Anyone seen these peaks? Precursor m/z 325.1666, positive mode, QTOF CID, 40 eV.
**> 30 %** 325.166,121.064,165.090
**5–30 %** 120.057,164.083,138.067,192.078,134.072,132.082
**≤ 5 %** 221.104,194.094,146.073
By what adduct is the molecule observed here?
[M+H]+
Which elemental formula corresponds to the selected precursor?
C18H21N4O2+
Fragment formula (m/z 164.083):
C8H10N3O+
Predicted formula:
C18H20N4O2
Assigned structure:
O=C(C1CC(O)CN1c1ccncn1)N1CCc2ccccc2C1
So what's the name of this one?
1-(pyrimidin-4-yl)-5-(1,2,3,4-tetrahydroisoquinoline-2-carbonyl)pyrrolidin-3-ol
